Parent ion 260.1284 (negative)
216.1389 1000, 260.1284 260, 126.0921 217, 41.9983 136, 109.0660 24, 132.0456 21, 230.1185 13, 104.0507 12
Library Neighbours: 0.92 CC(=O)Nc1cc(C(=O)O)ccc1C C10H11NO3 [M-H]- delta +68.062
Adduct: [M-H]-
Candidate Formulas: C9H20N5O2P (+0.8 ppm), C10H19F4NO2 (+1.9 ppm), C15H19NO3 (-3.1 ppm); 6 CHNOPSFCl formulas within 5 ppm
Formula: C15H19NO3
Smiles: O=C(CCC1CCC1)NCc1ccc(C(=O)O)cc1
Instrument: Orbitrap ID-X, MSn scans merged into one pseudo-MS2
Collision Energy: merged NCE 20/30/40/60
